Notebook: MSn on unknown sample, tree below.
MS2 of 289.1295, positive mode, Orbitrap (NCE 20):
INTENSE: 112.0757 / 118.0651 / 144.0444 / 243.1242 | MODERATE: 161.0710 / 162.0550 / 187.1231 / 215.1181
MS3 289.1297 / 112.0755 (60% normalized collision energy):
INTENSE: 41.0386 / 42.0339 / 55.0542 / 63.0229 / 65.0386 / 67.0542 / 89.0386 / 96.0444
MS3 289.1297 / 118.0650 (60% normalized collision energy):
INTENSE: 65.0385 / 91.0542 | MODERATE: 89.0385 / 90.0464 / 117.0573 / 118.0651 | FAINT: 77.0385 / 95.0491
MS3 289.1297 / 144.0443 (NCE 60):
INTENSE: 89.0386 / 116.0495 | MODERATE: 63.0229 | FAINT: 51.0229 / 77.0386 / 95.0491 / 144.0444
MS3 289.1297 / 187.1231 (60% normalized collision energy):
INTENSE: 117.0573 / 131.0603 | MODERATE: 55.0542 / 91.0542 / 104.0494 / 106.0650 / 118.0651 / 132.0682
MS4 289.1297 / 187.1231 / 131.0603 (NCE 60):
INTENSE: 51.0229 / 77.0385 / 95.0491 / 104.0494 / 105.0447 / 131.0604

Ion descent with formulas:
C14H17N4O3+, minus C8H7N3O2 gives C6H10NO+
Adduct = [M+H]+
Formula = C14H16N4O3
Smiles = CC(C)C(NC(=O)c1cn(-c2ccccc2)nn1)C(=O)O
